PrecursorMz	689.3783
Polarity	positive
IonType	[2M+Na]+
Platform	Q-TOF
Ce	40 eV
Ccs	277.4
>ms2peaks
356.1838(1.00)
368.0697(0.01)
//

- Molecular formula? C19H27NO4
- What's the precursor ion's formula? C38H54N2NaO8+
